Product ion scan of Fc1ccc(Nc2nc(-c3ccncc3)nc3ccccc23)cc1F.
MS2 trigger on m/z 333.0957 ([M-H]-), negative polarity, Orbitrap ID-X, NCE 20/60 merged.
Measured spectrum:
>30%:
333.0941 [C19H11F2N4-]
5-30%:
221.0829 [C13H9N4-] / 254.0530 [C14H6F2N3-] / 331.0790
<5%:
117.0458 / 142.0411 [C8H4N3-] / 229.0578 / 293.0825 [C19H9N4-] / 313.0886 [C19H10FN4-]
